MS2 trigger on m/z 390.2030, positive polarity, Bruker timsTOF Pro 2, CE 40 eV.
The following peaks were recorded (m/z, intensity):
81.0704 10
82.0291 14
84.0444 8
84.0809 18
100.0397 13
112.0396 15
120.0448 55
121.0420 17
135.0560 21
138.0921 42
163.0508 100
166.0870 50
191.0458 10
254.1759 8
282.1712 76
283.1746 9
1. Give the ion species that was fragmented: [M+H]+
2. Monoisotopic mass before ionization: 389.1951
3. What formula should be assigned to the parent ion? C20H28N3O5+
4. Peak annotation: 166.0870 C9H12NO2+, 163.0508 C8H7N2O2+, 138.0921 C8H12NO+, 135.0560 C7H7N2O+, 121.0420 C6H5N2O+, 120.0448 C7H6NO+, 84.0809 C5H10N+, 82.0291 C4H4NO+
5. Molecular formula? C20H27N3O5
6. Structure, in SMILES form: O=C(CCc1nc(-c2ccco2)no1)N1CCC(OCC2CCCCO2)CC1
7. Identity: 3-[3-(furan-2-yl)-1,2,4-oxadiazol-5-yl]-1-{4-[(oxan-2-yl)methoxy]piperidin-1-yl}propan-1-one
